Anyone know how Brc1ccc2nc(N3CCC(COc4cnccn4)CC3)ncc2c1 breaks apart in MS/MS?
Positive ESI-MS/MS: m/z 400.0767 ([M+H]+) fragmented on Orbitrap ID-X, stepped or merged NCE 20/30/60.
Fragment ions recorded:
mz,intensity
304.045,100
235.981,29
249.997,21
400.078,13
276.013,7
261.997,5
223.982,4
224.965,4
273.998,3
81.069,3
247.981,3
79.054,3
